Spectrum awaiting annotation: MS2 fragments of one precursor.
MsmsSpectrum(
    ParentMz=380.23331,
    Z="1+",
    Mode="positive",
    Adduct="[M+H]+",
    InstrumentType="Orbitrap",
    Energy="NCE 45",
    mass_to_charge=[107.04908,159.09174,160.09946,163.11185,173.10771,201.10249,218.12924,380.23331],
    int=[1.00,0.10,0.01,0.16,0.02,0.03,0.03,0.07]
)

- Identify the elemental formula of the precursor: C23H30N3O2+
- Molecular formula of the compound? C23H29N3O2
- Title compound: N-[(4-BUTOXYPHENYL)METHYL]-3-(2-ETHYL-1H-1,3-BENZODIAZOL-5-YL)PROPANAMIDE
- Annotated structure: CCCCOc1ccc(CNC(=O)CCc2ccc3nc(CC)[nH]c3c2)cc1
